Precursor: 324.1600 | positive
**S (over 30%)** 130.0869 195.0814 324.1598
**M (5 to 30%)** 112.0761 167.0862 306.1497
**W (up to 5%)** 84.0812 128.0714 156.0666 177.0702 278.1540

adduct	[M+H]+
formula	C20H21NO3
fragments	306.1497 C20H20NO2+, 278.1540 C19H20NO+, 195.0814 C14H11O+, 167.0862 C13H11+, 130.0869 C6H12NO2+, 112.0761 C6H10NO+
diagnostic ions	84.0812 = tetrahydropyridinium (piperidine type)
rdbe	11
smiles	O=C(O)C1CCCN(C(=O)C2CC2c2ccc3ccccc3c2)C1
instrument	Bruker timsTOF Pro 2
collision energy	20 eV
ccs	180.0
